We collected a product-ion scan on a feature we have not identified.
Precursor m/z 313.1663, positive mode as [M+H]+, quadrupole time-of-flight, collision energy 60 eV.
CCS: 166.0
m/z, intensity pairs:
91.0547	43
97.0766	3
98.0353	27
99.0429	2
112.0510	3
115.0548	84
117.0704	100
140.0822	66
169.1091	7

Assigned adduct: [M+H]+. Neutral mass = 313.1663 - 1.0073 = 312.1590 Da.
32 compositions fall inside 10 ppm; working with C17H20N4O2 (+1.3 ppm; RDBE 10).
Which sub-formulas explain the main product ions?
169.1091 C7H13N4O+, loss of C10H8O
140.0822 C6H10N3O+, loss of C11H11NO
117.0704 C9H9+, loss of C8H12N4O2
115.0548 C9H7+, loss of C8H14N4O2
98.0353 C3H4N3O+, loss of C14H17NO
91.0547 C7H7+, loss of C10H14N4O2; benzyl/tropylium
With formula C17H20N4O2, the structure that explains the spectrum is C1CCC(c2nc(=O)[nH][nH]2)CN1C(=O)C1Cc2ccccc2C1.
